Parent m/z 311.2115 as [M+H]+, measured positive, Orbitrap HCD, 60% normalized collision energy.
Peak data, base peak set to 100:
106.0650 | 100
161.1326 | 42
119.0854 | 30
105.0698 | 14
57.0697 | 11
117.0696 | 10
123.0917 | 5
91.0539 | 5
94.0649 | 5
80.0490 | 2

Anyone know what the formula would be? C20H26N2O. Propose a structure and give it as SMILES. CC(C)Cc1ccc(C(C)C(=O)NCCc2ccccn2)cc1. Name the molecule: 2-[4-(2-methylpropyl)phenyl]-N-[2-(pyridin-2-yl)ethyl]propanamide.
